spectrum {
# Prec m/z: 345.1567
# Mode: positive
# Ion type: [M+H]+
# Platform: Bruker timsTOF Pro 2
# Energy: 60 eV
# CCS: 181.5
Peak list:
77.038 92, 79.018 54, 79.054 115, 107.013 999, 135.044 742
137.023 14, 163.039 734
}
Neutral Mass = 344.1485
Precursor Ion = C17H21N4O4+
Fragments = 163.039 C9H7O3+, 135.044 C8H7O2+, 107.013 C6H3O2+, 79.054 C6H7+, 79.018 C5H3O+, 77.038 C6H5+
Formula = C17H20N4O4
Smiles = COC1CN(C(=O)c2ccc3c(c2)OCCO3)CC1c1cn(C)nn1
